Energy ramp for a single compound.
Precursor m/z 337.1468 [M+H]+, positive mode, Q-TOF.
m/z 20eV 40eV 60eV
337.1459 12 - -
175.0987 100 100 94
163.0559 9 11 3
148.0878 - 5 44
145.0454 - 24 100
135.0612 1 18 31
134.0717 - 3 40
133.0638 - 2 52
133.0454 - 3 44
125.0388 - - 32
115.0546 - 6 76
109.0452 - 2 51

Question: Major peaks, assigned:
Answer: 163.0559 C10H8FO+, 145.0454 C10H6F+, 135.0612 C9H8F+, 133.0454 C9H6F+, 125.0388 C10H5+, 115.0546 C9H7+, 109.0452 C7H6F+
Question: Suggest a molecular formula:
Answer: C19H17FN4O
Question: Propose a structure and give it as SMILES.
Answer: c1ccc(F)cc1C1CC1C(=O)Nc1ccccc1-c1nncn1C
Question: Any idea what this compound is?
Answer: 2-(3-fluorophenyl)-N-[2-(4-methyl-4H-1,2,4-triazol-3-yl)phenyl]cyclopropane-1-carboxamide
